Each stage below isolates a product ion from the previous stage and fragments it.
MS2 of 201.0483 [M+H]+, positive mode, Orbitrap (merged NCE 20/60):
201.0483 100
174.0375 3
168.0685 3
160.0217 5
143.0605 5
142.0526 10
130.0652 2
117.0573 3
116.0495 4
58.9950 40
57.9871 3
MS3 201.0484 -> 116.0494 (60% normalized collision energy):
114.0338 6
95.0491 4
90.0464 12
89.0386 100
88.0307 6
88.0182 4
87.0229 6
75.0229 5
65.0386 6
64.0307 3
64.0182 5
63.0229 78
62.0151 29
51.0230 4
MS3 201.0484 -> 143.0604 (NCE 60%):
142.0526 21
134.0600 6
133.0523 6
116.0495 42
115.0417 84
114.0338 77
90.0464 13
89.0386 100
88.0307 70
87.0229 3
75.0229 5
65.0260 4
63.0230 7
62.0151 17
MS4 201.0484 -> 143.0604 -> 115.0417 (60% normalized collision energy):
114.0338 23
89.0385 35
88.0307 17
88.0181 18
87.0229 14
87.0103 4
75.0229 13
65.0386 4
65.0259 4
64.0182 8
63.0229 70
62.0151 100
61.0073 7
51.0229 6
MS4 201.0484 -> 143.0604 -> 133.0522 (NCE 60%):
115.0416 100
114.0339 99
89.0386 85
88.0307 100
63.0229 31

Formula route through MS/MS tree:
C11H9N2S+ -(C3H3NS)-> C8H6N+
C11H9N2S+ -(C2H2S)-> C9H7N2+ -(CH2N)-> C8H5N+
{"formula": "C11H8N2S", "class": "Indoles", "np_class": "Alkaloids / Tryptophan alkaloids", "smiles": "c1ccc2c(-c3nccs3)c[nH]c2c1", "name": "Camalexin"}
